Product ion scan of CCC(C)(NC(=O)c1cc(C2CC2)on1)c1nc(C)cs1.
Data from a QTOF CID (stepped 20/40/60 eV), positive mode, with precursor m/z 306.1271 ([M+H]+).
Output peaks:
154.070	999	C8H12NS+
139.046	121	C7H9NS+
112.023	80
113.030	61
138.038	33	C7H8NS+
126.038	23	C6H8NS+
